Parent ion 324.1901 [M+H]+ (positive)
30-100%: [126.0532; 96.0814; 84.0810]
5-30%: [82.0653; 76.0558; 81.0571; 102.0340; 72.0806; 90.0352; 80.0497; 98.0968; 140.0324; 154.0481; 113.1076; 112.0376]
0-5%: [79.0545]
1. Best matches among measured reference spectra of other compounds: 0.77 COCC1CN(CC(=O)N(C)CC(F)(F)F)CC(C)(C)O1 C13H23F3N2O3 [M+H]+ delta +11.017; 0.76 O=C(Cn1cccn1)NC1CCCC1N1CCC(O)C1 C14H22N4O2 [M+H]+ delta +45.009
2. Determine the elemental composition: C14H24F3N3O2
3. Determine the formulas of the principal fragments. 126.0532 C4H7F3N+, 96.0814 C6H10N+, 84.0810 C5H10N+, 82.0653 C5H8N+, 81.0571 C5H7N+, 80.0497 C5H6N+, 76.0558 C3H7FN+, 72.0806 C4H10N+
4. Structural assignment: CC(C)N1C(=O)CN(CC(=O)N(C)CC(F)(F)F)CC1(C)C
5. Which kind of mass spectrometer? Bruker timsTOF Pro 2
6. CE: 60 eV
7. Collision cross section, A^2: 174.2
